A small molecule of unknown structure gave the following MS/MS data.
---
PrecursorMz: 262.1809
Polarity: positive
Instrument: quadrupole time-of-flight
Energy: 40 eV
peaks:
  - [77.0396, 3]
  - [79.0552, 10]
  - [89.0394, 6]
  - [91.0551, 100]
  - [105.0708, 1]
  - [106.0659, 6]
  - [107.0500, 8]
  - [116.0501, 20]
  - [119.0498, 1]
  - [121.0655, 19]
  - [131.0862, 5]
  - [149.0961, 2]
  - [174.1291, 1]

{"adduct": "[M+H]+", "neutral_mass": "261.1729", "precursor_ion": "C16H24NO2+", "formula": "C16H23NO2", "rdbe": "6", "smiles": "CC(C)(C(=O)O)C(NCC1CCC1)c1ccccc1"}
